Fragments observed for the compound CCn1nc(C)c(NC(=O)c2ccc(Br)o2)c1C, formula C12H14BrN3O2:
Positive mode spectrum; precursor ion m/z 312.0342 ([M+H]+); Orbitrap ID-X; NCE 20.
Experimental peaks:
- s [over 30%]: 312.0340 [C12H15BrN3O2+]
- m [5 to 30%]: 138.1021 [C7H12N3+]
- w [up to 5%]: 123.0911 [C7H11N2+]
